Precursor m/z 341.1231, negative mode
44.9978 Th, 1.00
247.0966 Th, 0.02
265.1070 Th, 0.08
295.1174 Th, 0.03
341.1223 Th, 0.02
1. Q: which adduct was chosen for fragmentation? [M+HCOO]-
2. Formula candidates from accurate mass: C14H15F3N4 (+0.1 ppm), C16H21FO2S (+0.9 ppm), C9H13FN10O (-3.0 ppm), C15H20O6 (-3.7 ppm), C11H22ClFN4S (+3.8 ppm); 14 CHNOPSFCl formulas within 5 ppm
3. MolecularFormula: C15H20O6
4. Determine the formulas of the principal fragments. 295.1174 C15H19O6-, 265.1070 C14H17O5-
5. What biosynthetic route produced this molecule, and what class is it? Terpenoids > Sesquiterpenoids > Trichothecane sesquiterpenoids
6. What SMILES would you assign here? CC1=CC2OC3C(O)CC(C)(C34CO4)C2(CO)C(O)C1=O
7. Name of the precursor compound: Deoxynivalenol
8. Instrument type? Orbitrap ID-X
9. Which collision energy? 20% (normalized)
